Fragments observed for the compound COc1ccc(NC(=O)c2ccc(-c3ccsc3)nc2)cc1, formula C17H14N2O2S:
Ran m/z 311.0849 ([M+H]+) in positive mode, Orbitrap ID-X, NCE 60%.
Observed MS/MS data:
# big peaks (over 30%)
161.0292
# mid-size peaks (5 to 30%)
193.0191, 188.0163, 178.0320, 162.0371, 96.0442
# small peaks (up to 5%)
311.0846, 279.0587, 268.0666, 267.0586, 160.0215, 133.0106, 130.0650
